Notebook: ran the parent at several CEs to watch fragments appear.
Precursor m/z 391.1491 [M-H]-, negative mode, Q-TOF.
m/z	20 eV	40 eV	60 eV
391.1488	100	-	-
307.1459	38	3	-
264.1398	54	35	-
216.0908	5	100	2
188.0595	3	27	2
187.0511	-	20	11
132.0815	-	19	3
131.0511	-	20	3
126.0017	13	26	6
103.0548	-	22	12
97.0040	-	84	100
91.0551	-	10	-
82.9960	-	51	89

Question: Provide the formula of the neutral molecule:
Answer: C23H24N2O2S
Question: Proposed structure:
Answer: Cc1cccc(C(C)NC(=O)C(Cc2ccccc2)NC(=O)c2cccs2)c1
